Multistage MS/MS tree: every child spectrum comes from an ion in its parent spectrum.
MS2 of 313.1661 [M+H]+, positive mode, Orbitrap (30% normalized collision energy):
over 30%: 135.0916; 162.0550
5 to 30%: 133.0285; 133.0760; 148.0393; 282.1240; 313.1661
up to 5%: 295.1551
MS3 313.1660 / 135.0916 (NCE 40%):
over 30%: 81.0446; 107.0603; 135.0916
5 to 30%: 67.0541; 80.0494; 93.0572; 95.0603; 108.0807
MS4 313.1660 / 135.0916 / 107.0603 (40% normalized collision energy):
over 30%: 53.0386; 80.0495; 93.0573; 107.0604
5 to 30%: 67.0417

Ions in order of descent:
C17H21N4O2+, minus C9H10N2O2 gives C8H11N2+, minus C2H4 gives C6H7N2+
1. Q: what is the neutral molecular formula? C17H20N4O2
2. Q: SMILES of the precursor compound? CNC(=O)c1cccc(C(=O)N2CCCCC2c2ccn[nH]2)c1
